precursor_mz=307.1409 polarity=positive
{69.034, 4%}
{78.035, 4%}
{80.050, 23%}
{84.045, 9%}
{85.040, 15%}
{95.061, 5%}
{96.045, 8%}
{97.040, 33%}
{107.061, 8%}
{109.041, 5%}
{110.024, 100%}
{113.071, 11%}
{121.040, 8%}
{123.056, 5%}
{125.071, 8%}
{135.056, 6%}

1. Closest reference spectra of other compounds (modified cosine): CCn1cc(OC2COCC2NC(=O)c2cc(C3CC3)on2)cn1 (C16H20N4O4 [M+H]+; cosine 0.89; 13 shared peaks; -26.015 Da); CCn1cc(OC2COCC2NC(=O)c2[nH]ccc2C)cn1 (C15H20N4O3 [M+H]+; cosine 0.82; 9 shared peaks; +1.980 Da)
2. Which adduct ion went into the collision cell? [M+H]+
3. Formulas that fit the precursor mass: C14H18N4O4 (+2.7 ppm), C16H25Cl2F (+6.2 ppm), C15H19FN4S (+7.1 ppm), C16H22ClF3 (-8.5 ppm), C13H21F2N2O2P (+9.0 ppm); 29 CHNOPSFCl formulas within 10 ppm
4. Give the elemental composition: C14H18N4O4
5. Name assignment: N-[(3S,4S)-4-[(1-ethyl-1H-pyrazol-4-yl)oxy]oxolan-3-yl]-5-methyl-1,2-oxazole-3-carboxamide
6. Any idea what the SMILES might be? c1(C(=O)NC2COCC2Oc2cnn(CC)c2)cc(C)on1
7. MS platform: Bruker timsTOF Pro 2
8. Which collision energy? 60 eV
9. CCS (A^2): 169.7
